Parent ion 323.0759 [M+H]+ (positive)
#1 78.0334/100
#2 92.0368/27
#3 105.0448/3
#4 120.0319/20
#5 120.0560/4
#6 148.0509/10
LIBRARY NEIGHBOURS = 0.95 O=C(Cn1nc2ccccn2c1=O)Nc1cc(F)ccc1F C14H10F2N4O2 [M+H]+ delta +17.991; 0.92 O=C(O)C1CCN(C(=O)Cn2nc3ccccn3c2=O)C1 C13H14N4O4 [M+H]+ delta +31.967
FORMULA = C14H9F3N4O2
FRAGMENTS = 148.0509 C7H6N3O+; 120.0560 C6H6N3+
SMILES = O=C(Cn1nc2ccccn2c1=O)Nc1ccc(F)c(F)c1F
INSTRUMENT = Bruker timsTOF Pro 2
COLLISION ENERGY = 60 eV
CCS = 167.7
